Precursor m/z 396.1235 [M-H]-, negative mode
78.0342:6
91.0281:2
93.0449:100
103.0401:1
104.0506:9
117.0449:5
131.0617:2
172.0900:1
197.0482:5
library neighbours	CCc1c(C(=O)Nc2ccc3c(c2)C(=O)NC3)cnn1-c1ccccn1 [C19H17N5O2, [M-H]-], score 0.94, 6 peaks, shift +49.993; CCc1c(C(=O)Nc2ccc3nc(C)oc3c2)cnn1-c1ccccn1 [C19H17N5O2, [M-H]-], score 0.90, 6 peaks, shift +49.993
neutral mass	397.1306
candidate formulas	C20H20ClN5O2 (+0.6 ppm), C25H19NO4 (-1.6 ppm), C16H21FN5O4P (-1.9 ppm), C10H23F4N7OS2 (-8.5 ppm), C12H27ClF2N3O5P (-9.4 ppm); 134 CHNOPSFCl formulas within 10 ppm
formula	C20H20ClN5O2
precursor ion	C20H19ClN5O2-
rdbe	13
groups	amide, benzene ring, pyridine, pyrazole, aryl chloride
smiles	CCc1c(C(=O)Nc2ccc(Cl)c(C(=O)N(C)C)c2)cnn1-c1ccccn1
instrument	Bruker timsTOF Pro 2
collision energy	60 eV
ccs	224.4
